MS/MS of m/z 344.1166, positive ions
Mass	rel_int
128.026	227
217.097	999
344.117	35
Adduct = [M+H]+
Formula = C18H18ClN3O2
Precursor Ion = C18H19ClN3O2+
Fragments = 217.097 C12H13N2O2+; 128.026 C6H7ClN+
Smiles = O=C(Nc1cccc(N2CCCCC2=O)c1)Nc1ccccc1Cl
Instrument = Orbitrap ID-X
Collision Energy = NCE 30%
